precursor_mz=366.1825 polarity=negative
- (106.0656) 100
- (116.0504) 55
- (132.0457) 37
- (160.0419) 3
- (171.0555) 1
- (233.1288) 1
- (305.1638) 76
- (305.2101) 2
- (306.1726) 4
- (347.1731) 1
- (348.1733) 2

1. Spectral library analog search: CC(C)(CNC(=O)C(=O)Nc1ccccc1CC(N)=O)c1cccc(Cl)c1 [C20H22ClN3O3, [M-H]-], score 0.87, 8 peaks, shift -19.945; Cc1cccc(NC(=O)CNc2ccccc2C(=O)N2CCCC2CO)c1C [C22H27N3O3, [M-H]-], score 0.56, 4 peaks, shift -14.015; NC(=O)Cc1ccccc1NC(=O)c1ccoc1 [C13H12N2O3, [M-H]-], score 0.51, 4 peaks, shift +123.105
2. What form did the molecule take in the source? [M-H]-
3. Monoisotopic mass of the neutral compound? 367.1896
4. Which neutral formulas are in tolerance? C21H25N3O3 (+0.5 ppm), C14H30N3O6P (+7.0 ppm), C16H23F2N7O (-9.4 ppm); 46 CHNOPSFCl formulas within 10 ppm
5. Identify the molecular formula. C21H25N3O3
6. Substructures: amide, benzene ring
7. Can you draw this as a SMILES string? Cc1cccc(C(C)(C)CNC(=O)C(=O)Nc2ccccc2CC(N)=O)c1
8. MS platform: Bruker timsTOF Pro 2
9. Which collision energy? 40 eV
10. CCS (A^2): 209.4
